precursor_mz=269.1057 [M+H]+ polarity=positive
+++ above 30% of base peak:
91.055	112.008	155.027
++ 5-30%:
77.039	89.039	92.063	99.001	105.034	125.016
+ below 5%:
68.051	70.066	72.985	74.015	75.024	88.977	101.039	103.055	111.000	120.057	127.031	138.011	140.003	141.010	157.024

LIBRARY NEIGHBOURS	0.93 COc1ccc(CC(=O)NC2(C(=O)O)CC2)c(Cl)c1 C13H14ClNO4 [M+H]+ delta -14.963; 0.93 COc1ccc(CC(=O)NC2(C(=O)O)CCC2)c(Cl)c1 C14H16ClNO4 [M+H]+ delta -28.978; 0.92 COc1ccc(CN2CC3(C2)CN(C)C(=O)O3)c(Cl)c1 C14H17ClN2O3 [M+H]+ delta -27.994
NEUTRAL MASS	268.0979
FORMULA	C13H17ClN2O2
FRAGMENTS	155.027 C8H8ClO+, 125.016 C7H6Cl+, 112.008 C6H5Cl+, 105.034 C7H5O+, 91.055 C7H7+
GROUPS	amide, methoxy, primary amine, benzene ring, pyrrolidine, aryl chloride
SMILES	COc1ccc(CC(=O)N2CCC(N)C2)c(Cl)c1
INSTRUMENT	Bruker timsTOF Pro 2
COLLISION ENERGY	60 eV
